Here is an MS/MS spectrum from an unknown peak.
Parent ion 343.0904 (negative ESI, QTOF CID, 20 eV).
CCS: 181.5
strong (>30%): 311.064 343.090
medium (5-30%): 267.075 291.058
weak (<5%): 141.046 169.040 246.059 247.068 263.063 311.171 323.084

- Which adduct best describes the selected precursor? [M-H]-
- From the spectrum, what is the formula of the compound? C18H14F2N2O3
- Best-matching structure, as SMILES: COC(=O)C(NC(=O)c1cccc2[nH]ccc12)c1cc(F)ccc1F
